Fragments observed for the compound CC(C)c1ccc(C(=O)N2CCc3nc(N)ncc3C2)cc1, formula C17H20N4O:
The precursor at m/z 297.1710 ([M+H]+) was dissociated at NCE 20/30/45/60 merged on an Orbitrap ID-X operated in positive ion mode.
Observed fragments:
81.0443|10%
91.0538|29% C7H7+
107.0600|5% C6H7N2+
122.0708|42% C6H8N3+
134.0709|27% C7H8N3+
137.0957|6%
147.0800|85% C10H11O+
297.1709|100% C17H21N4O+
